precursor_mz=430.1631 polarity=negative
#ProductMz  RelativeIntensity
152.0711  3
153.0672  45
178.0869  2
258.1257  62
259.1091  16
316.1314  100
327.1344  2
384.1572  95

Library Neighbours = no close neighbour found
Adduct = [M+HCOO]-
Neutral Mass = 385.1638
Formula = C20H23N3O5
Fragments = 384.1572 C20H22N3O5-, 316.1314 C16H18N3O4-, 259.1091 C14H15N2O3-, 258.1257 C14H16N3O2-, 153.0672 C7H9N2O2-
Rdbe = 11
Smiles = NC(=O)COc1cccc(CNC(=O)C2CCCCN2C(=O)c2ccco2)c1
Instrument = Bruker timsTOF Pro 2
Collision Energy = 20/40/60 eV combined
Ccs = 197.1
